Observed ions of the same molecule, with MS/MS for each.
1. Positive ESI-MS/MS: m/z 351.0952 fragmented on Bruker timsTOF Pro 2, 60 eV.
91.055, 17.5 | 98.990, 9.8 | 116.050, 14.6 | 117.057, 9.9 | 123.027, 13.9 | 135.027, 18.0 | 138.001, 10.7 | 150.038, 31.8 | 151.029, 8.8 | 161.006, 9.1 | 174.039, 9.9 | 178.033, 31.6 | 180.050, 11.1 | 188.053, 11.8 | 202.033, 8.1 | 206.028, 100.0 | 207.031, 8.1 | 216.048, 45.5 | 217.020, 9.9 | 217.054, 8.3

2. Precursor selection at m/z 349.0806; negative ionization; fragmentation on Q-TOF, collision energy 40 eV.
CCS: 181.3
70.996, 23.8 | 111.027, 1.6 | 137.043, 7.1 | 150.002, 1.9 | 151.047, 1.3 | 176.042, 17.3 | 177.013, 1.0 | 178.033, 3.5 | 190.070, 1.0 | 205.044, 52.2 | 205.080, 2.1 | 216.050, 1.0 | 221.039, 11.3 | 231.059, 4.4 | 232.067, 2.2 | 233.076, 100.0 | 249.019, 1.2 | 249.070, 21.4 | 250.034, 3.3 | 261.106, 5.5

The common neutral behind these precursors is 350.0879 from 351.0952 as [M+H]+; 350.0879 from 349.0806 as [M-H]-.
Chemical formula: C15H18N4O2S2. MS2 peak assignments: from the [M-H]- precursor, 249.070 C12H13N2O2S-, 233.076 C12H13N2OS-, 221.039 C10H9N2O2S-, 205.044 C10H9N2OS-, 176.042 C9H8N2S-. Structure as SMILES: CCNC(=O)c1c(NC(=O)c2snnc2C)sc2c1CCCC2.
